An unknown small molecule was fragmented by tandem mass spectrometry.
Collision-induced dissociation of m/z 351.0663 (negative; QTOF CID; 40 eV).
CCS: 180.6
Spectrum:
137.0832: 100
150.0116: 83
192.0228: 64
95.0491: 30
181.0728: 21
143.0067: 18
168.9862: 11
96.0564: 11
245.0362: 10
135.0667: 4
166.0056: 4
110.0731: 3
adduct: [M-H]-
formula: C15H14ClFN4O3
groups: carboxylic acid, amide, benzene ring, aryl fluoride, aryl chloride
smiles: Cc1nnc2n1CC(C(=O)O)N(C(=O)Cc1c(F)cccc1Cl)C2
